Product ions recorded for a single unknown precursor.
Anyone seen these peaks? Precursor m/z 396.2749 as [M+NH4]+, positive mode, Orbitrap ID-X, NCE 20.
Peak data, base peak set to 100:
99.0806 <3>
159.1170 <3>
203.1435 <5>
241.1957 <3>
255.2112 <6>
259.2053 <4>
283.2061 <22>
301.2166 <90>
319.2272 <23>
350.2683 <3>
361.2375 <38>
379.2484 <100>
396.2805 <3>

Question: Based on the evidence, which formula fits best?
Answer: C22H34O5
Question: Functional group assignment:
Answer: carboxylic acid; ester; ketone
Question: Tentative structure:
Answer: CC(=O)OCC1=CC(=O)CC2C1(C)CCC(C)C2(C)CCC(C)CC(=O)O
